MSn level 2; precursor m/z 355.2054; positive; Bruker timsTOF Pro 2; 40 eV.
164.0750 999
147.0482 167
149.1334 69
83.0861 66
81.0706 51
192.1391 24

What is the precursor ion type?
[M+H]+
Provide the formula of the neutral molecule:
C18H30N2O3S
Which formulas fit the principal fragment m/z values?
164.0750 C6H14NO2S+, 149.1334 C11H17+, 147.0482 C6H11O2S+, 83.0861 C6H11+, 81.0706 C6H9+
What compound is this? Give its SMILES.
CC1CCC(NC(=O)NCC2C3CC4CC(C3)CC2C4)CS1(=O)=O
